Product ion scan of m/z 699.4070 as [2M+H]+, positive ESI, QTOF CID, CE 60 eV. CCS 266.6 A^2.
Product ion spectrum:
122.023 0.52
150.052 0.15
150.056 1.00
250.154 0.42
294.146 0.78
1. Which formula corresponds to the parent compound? C18H27N3O4
2. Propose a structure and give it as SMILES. CCOc1ccc(C(=O)N2CC(C)C(NC(=O)OC(C)(C)C)C2)cn1
3. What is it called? tert-butyl N-[1-(6-ethoxypyridine-3-carbonyl)-4-methylpyrrolidin-3-yl]carbamate
